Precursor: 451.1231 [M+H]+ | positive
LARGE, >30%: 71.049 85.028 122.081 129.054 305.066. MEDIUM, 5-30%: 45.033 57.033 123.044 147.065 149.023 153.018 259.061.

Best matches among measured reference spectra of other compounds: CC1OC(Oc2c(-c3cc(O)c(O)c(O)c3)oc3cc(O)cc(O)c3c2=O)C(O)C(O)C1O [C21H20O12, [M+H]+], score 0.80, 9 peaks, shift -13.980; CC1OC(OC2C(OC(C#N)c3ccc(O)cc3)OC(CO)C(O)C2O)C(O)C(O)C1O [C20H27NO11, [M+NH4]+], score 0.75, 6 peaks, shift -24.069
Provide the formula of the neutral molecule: C21H22O11
Classification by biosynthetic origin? Shikimates and Phenylpropanoids / Flavonoids
Which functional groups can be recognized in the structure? ketone, phenol, alcohol, glycoside, benzene ring
Name: Astilbin
Canonical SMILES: CC1OC(OC2C(=O)c3c(O)cc(O)cc3OC2c2ccc(O)c(O)c2)C(O)C(O)C1O
Source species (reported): Smilax glabra, Vitis vinifera, Hypericum perforatum, Engelhardia roxburghiana, among others
Instrument: Orbitrap ID-X
Collision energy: NCE 15/20/60 merged
